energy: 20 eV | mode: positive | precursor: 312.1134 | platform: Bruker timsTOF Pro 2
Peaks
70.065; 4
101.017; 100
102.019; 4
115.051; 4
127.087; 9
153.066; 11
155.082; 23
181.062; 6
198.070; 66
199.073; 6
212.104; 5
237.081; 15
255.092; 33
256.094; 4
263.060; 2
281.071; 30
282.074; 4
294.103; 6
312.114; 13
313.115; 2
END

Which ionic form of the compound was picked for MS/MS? [M+H]+. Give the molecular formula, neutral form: C12H17N5O3S. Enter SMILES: CNC(=O)NCC(=O)N1CCCC1C(=O)Nc1nccs1. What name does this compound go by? 1-{2-[(methylcarbamoyl)amino]acetyl}-N-(1,3-thiazol-2-yl)pyrrolidine-2-carboxamide.
